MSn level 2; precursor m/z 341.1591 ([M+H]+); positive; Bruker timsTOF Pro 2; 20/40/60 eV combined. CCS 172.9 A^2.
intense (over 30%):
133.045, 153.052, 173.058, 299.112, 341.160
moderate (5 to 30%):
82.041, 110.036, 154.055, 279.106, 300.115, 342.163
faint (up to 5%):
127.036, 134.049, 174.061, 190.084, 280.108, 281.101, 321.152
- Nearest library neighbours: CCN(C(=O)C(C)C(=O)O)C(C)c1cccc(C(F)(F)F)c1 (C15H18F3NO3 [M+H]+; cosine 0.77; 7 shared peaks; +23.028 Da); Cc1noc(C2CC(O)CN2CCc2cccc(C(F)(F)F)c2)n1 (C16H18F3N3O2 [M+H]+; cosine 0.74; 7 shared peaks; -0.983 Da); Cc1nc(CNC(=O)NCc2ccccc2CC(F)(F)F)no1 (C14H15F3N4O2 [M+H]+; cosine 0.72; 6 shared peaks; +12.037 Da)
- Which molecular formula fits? C16H19F3N4O
- Which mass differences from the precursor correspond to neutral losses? FH (hydrogen fluoride) to 321.152; C3H6 (propene) to 299.112
- Connectivity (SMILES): CC(C)n1cnnc1CC(=O)NCCc1ccc(C(F)(F)F)cc1
